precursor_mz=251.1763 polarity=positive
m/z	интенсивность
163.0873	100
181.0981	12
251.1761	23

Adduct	[M+H]+
Formula	C14H22N2O2
Fragments	181.0981 C9H13N2O2+, 163.0873 C9H11N2O+
Smiles	Cc1nc(C(=O)OCC(C)(C)C)c2n1CCCC2
Instrument	Bruker timsTOF Pro 2
Collision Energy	20 eV
Ccs	163.1
